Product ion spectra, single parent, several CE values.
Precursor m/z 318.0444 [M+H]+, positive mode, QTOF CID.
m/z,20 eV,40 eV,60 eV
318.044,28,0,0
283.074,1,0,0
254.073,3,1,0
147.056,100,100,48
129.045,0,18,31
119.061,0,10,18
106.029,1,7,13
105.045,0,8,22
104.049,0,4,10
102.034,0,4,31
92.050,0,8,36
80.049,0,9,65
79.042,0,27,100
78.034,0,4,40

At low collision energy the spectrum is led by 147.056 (C8H7N2O+); at high energy, 79.042 (C5H5N+) takes over.
- Which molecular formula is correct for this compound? C15H9ClFN3O2
- Assigned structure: c1cc(F)c(Cl)cc1NC(=O)c1cc(-c2cccnc2)on1
